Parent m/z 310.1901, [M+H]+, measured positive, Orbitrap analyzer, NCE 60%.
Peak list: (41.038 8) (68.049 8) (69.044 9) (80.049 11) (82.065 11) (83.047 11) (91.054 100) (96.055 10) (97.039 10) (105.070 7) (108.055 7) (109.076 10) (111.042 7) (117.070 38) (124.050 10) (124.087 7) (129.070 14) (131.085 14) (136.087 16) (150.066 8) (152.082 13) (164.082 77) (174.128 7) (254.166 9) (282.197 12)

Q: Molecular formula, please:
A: C19H23N3O
Q: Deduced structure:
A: O=c1c(N2CCC(Cc3ccccc3)CC2)nccn1C1CC1
